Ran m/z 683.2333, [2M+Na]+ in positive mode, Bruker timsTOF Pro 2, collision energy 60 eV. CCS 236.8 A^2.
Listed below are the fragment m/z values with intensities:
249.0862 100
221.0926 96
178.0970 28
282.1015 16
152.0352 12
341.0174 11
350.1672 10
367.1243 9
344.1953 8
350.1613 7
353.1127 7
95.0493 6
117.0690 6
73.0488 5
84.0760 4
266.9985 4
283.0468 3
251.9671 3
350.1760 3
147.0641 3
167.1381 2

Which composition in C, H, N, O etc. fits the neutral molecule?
C17H18N2O5
What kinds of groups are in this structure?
amide; nitro; benzene ring; pyrrolidine; furan
Best-matching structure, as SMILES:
Cc1ccc(C2CCCN2C(=O)COc2ccc([N+](=O)[O-])cc2)o1
